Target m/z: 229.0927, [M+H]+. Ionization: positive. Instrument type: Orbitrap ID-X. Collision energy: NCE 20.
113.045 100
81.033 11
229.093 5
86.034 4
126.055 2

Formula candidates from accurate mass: C6H14F2N4OS (-0.9 ppm), C8H12N4O4 (-1.9 ppm), C10H19Cl2F (+2.8 ppm), C9H13FN4S (+4.1 ppm); 6 CHNOPSFCl formulas within 5 ppm
Molecular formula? C8H12N4O4
Fragmentation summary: 113.045 C3H5N4O+, 81.033 C5H5O+
Candidate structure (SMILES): Nc1ncn(C2CC(O)C(CO)O2)c(=O)n1
Which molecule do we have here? Decitabine
